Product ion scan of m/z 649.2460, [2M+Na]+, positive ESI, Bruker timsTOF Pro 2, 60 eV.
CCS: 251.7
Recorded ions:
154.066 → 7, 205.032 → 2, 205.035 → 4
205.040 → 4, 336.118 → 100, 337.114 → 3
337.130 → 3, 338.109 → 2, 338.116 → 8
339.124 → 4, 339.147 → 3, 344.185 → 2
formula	C14H23N3OS2
fragments	336.118 C14H23N3NaOS2+, 205.040 C8H10N2NaOS+, 154.066 C6H13NNaS+
smiles	CSC1CCC(NC(=O)NCc2csc(C(C)C)n2)C1
